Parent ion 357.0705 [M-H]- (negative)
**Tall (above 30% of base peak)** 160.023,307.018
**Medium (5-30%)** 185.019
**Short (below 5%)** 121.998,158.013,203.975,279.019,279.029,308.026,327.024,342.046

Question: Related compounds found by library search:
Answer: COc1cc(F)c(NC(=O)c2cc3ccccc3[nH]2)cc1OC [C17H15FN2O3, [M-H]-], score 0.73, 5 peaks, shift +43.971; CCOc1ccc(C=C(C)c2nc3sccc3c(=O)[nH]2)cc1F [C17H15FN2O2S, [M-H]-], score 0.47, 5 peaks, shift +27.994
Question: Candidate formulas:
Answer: C13H24ClO5PS (+2.0 ppm), C18H15FN2O3S (-2.7 ppm), C18H12F2N2O4 (+3.5 ppm); 136 CHNOPSFCl formulas within 10 ppm
Question: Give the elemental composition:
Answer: C18H15FN2O3S
Question: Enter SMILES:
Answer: c1cccc(-c2ncc(C(=O)Nc3cc(OC)c(OC)cc3F)s2)c1
Question: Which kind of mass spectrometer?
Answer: Bruker timsTOF Pro 2
Question: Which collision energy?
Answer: 40 eV
Question: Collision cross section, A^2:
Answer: 188.8
